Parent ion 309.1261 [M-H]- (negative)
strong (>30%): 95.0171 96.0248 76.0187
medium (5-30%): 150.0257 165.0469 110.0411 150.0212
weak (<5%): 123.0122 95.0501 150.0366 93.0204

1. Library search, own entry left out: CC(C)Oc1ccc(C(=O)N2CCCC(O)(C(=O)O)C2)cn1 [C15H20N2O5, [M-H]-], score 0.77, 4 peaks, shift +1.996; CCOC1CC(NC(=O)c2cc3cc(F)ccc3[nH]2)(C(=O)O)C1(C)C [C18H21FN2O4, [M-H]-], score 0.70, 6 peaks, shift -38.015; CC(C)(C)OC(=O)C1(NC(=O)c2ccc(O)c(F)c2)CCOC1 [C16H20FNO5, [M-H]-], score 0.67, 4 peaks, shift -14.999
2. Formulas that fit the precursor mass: C15H19FN2O4 (+1.6 ppm), C13H24FO5P (-3.7 ppm), C13H27ClN2S2 (+9.5 ppm); 38 CHNOPSFCl formulas within 10 ppm
3. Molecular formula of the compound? C15H19FN2O4
4. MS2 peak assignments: 165.0469 C8H6FN2O-; 150.0366 C8H5FNO-; 123.0122 C6H2FNO-; 96.0248 C5H3FN-; 95.0501 C6H7O-; 76.0187 C5H2N-
5. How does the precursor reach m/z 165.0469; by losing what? C7H12O3
6. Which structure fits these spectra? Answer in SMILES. C1(OCC)CC(NC(=O)c2ccc(F)cn2)(C(=O)O)C1(C)C
7. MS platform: Bruker timsTOF Pro 2
8. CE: 60 eV
9. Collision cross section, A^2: 177.4
